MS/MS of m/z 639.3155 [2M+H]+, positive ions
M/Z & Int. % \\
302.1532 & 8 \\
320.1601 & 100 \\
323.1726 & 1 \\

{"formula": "C16H21N3O4", "fragments": "320.1601 C16H22N3O4+", "instrument": "Bruker timsTOF Pro 2", "collision_energy": "20 eV", "ccs": "242.6"}
